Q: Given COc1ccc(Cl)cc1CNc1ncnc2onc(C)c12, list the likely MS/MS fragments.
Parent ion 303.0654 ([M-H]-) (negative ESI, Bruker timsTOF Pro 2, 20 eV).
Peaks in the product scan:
{"mz": [148.039, 161.047, 163.063, 203.001, 244.028, 248.023, 252.064, 256.015, 261.031, 271.038, 273.018, 276.054, 287.034, 303.065],
 "i": [32, 11, 5, 24, 12, 3, 13, 22, 4, 21, 8, 14, 21, 100]}
Ion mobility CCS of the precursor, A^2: 179.9
